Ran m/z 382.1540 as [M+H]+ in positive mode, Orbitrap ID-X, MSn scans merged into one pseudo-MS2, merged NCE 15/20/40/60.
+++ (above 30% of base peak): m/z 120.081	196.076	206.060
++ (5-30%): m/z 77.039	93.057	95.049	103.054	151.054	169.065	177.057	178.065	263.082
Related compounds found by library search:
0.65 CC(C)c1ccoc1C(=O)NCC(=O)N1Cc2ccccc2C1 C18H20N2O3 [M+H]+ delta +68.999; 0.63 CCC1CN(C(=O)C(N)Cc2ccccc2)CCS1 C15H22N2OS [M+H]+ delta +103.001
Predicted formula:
C24H19N3O2
Interpreted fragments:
263.082 C16H11N2O2+; 206.060 C14H8NO+; 196.076 C13H10NO+; 178.065 C13H8N+; 120.081 C8H10N+
Rings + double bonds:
17
Elucidated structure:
N#Cc1ccccc1-c1ccccc1C(=O)NCC(=O)N1CCc2ccccc21
